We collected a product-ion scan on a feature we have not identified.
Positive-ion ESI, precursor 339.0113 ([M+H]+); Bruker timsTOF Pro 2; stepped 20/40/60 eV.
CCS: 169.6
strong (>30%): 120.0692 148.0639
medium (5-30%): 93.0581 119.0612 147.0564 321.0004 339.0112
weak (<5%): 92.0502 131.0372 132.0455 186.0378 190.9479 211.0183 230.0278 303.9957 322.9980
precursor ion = C13H11N2O5S2+
fragments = 148.0639 C8H8N2O+; 147.0564 C8H7N2O+; 120.0692 C7H8N2+
formula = C13H10N2O5S2
groups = carboxylic acid; lactam; aniline nitrogen; sulfonamide; benzene ring; thiophene
smiles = O=C(O)c1cc(S(=O)(=O)Nc2cccc3c2C(=O)NC3)cs1
name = 4-[(3-oxo-2,3-dihydro-1H-isoindol-4-yl)sulfamoyl]thiophene-2-carboxylic acid
